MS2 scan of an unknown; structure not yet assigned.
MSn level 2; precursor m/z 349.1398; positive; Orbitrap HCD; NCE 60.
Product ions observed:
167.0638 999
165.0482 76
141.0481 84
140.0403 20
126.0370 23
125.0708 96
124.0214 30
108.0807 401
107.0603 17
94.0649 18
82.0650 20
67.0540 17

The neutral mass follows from [M+H]+ as 349.1398 - 1.0073 = 348.1325 Da.
43 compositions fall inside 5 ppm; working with C18H24N2OS2 (-1.4 ppm; RDBE 8).
Given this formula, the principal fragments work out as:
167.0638 C8H11N2S+, loss of C10H14OS
165.0482 C8H9N2S+, loss of C10H16OS
141.0481 C6H9N2S+, loss of C12H16OS
124.0214 C6H6NS+, loss of C12H19NOS
Product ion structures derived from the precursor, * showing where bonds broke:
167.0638 *CCSc1nc(C)cc(C)n1
165.0482 *CCSc1nc(C)cc(C)n1
141.0481 *Sc1nc(C)cc(C)n1
Identified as Cc1cc(C)nc(SCC[S+]([O-])c2ccc(C(C)(C)C)cc2)n1 (molecular formula C18H24N2OS2).
